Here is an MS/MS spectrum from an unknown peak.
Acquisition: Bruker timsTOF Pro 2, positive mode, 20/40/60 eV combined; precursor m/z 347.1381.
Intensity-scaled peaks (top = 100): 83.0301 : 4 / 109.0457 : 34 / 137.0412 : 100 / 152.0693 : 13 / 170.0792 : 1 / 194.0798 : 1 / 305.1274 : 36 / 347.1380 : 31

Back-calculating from [M+H]+, 347.1381 - 1.0073 yields a neutral mass of 346.1308 Da.
Accurate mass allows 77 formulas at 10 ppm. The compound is C16H18F4N2O2 (+1.1 ppm, 7 rings plus double bonds).
Given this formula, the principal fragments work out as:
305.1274 C14H17F4N2O+, loss of ketene (C2H2O)
152.0693 C6H9F3N+, loss of C10H10FNO2
ID: CC(=O)N1CC(NC(=O)c2ccc(F)c(C)c2)CCC1C(F)(F)F  FORMULA: C16H18F4N2O2
Remember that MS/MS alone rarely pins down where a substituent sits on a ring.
